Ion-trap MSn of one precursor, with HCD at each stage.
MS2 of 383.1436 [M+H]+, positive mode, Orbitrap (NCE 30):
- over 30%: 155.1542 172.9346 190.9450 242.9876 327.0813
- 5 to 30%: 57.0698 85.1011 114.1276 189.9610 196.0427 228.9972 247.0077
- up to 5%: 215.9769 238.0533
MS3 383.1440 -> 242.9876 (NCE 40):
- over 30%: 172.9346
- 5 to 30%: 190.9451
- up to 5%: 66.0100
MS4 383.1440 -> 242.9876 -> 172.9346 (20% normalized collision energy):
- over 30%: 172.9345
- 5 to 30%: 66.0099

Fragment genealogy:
C17H28BrN4O+ -(C10H20)-> C7H8BrN4O+ -(C3H6N2)-> C4H2BrN2O+
Neutral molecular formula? C17H27BrN4O
Predicted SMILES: CCC(CC)CN(CCC#N)C(=O)c1nn(C(C)(C)C)cc1Br
Structure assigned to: 4-bromo-1-tert-butyl-N-(2-cyanoethyl)-N-(2-ethylbutyl)-1H-pyrazole-3-carboxamide
